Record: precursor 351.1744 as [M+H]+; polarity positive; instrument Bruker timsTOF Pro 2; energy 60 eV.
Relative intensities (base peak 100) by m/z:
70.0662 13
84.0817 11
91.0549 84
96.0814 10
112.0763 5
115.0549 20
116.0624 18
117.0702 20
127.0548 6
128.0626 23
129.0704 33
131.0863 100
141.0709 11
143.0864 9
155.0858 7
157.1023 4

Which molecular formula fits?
C18H26N2O3S
What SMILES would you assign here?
CNS(=O)(=O)CC(=O)N1CCCC1CC1CCCc2ccccc21
